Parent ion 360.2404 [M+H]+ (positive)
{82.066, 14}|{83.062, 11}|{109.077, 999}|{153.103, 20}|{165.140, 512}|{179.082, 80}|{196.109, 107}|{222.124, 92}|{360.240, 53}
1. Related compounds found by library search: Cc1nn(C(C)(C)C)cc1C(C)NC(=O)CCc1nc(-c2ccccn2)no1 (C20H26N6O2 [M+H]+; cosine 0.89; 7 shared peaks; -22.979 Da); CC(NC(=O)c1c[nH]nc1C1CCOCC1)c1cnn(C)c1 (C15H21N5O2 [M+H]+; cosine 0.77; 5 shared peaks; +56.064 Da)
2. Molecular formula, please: C19H29N5O2
3. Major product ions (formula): 222.124 C11H16N3O2+, 196.109 C9H14N3O2+, 179.082 C9H11N2O2+, 165.140 C10H17N2+, 109.077 C6H9N2+
4. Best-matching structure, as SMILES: Cc1nn(C(C)(C)C)cc1C(C)NC(=O)C1CCOC1c1nccn1C
5. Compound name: (2R,3R)-N-[1-(1-tert-butyl-3-methyl-1H-pyrazol-4-yl)ethyl]-2-(1-methyl-1H-imidazol-2-yl)oxolane-3-carboxamide
6. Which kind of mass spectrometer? Bruker timsTOF Pro 2
7. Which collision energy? 20/40/60 eV combined
8. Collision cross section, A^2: 196.0
